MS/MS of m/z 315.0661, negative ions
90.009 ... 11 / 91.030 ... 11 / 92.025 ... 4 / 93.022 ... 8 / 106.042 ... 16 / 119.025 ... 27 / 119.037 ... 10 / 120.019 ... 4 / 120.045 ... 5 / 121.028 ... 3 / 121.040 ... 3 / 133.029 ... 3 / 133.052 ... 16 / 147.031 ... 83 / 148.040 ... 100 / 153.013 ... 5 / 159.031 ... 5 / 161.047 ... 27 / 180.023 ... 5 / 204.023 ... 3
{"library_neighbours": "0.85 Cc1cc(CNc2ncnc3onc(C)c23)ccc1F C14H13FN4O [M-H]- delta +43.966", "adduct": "[M-H]-", "neutral_mass": "316.0727", "candidate_formulas": "C15H13ClN4O2 (+2.1 ppm), C21H8N4 (-4.8 ppm), C10H19ClFN2O4P (-6.7 ppm), C18H9FN4O (-8.4 ppm), C9H20N2O6S2 (-9.2 ppm); 76 CHNOPSFCl formulas within 10 ppm", "formula": "C15H13ClN4O2", "fragments": "161.047 C7H5N4O-, 147.031 C6H3N4O-, 119.025 C6H3N2O-", "smiles": "Cc1noc2ncnc(NCc3cc(Cl)cc4c3OCC4)c12", "instrument": "Bruker timsTOF Pro 2", "collision_energy": "60 eV", "ccs": "175.8"}
